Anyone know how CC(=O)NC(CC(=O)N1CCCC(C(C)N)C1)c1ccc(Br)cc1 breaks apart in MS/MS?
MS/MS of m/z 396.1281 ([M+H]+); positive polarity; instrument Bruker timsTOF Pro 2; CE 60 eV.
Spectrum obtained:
77.0396	3
84.0821	3
95.0863	3
102.0473	33
112.1126	22
130.0410	9
154.1232	4
155.1201	5
156.9655	10
168.9648	5
180.9660	47
183.9766	100
184.9724	4
208.9610	47
225.9862	3
CCS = 188.5
